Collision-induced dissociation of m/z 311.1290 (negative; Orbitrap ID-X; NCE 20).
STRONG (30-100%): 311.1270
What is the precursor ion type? [M-H]-
MONOISOTOPIC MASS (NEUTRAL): 312.1362
Give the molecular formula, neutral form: C19H20O4
